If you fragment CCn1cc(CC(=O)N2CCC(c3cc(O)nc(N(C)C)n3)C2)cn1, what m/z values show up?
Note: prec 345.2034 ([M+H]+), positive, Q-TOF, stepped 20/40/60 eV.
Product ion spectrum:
- strong (above 30% of base peak): 345.204 [C17H25N6O2+]
- medium (5-30%): 209.141 [C10H17N4O+], 180.114 [C9H14N3O+], 109.077 [C6H9N2+], 178.099 [C9H12N3O+], 81.045 [C4H5N2+], 110.061 [C6H8NO+]
- weak (below 5%): 192.114 [C10H14N3O+]
CCS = 175.6
